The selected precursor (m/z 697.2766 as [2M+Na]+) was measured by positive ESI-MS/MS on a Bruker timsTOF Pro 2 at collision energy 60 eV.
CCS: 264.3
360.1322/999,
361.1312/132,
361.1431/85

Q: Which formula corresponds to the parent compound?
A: C19H19N3O3
Q: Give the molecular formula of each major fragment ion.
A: 360.1322 C19H19N3NaO3+
